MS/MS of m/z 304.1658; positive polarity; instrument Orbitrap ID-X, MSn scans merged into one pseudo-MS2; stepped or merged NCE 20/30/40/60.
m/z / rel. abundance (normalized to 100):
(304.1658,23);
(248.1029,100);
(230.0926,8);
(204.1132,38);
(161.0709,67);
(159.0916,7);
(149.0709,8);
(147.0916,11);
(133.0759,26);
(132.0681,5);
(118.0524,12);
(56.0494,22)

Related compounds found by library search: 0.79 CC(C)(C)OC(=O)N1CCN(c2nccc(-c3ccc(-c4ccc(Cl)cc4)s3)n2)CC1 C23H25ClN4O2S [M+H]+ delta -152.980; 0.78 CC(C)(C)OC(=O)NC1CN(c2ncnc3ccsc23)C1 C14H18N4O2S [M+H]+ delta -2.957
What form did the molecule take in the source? [M+H]+
Formula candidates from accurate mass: C8H23ClFN7O2 (-0.2 ppm), C16H21N3O3 (+0.8 ppm), C11H24F3N3OS (-2.3 ppm); 11 CHNOPSFCl formulas within 5 ppm
Predicted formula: C16H21N3O3
Output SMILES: O=C(OC(C)(C)C)N1CCC2(CC1)C(=O)Nc1ncccc12
